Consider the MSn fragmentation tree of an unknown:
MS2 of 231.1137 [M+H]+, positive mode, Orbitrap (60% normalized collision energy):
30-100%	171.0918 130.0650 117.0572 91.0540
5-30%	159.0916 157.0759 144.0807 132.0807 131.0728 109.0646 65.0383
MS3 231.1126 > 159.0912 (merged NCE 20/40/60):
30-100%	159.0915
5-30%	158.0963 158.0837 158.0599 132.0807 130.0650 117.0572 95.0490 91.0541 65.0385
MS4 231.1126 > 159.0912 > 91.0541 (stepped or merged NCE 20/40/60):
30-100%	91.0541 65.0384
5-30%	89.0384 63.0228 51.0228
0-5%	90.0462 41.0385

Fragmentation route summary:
C13H15N2O2+ -(C3H4O2)-> C10H11N2+ -(C3H4N2)-> C7H7+
Q: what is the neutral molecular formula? C13H14N2O2. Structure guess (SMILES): CCc1c(C(=O)O)cnn1-c1ccc(C)cc1.
